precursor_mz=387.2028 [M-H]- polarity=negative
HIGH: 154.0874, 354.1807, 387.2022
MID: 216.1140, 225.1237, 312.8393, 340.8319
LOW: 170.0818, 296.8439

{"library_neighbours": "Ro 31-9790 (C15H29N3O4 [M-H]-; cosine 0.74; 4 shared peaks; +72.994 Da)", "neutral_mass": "388.2111", "candidate_formulas": "C15H29ClN8O2 (-0.3 ppm), C12H32N6O6S (-0.8 ppm), C20H28N4O4 (-2.5 ppm), C20H33FO4S (+4.4 ppm), C12H29FN6O7 (+4.9 ppm); 36 CHNOPSFCl formulas within 5 ppm", "formula": "C20H28N4O4", "rdbe": "9", "class": "Organic acids and derivatives > Carboxylic acids and derivatives > Amino acids, peptides, and analogues", "smiles": "CNC(=O)C(Cc1c[nH]c2ccccc12)NC(=O)C(CC(=O)NO)CC(C)C", "name": "Ilomastat", "instrument": "Orbitrap ID-X", "collision_energy": "20% (normalized)"}
